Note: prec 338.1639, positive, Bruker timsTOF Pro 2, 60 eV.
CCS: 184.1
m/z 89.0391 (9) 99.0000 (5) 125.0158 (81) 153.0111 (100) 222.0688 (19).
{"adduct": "[M+H]+", "candidate_formulas": "C17H24ClN3O2 (+2.7 ppm), C10H18F3N9O (-6.0 ppm), C14H25ClF5N (-8.7 ppm); 38 CHNOPSFCl formulas within 10 ppm", "formula": "C17H24ClN3O2", "smiles": "Cc1ccc(C(=O)N2CCCN(CC(=O)N(C)C)CC2)cc1Cl"}
